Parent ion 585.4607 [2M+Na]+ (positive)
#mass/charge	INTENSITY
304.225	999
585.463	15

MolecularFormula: C17H31NO2. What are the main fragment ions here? 304.225 C17H31NNaO2+. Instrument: Bruker timsTOF Pro 2. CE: 20/40/60 eV combined. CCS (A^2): 261.1.
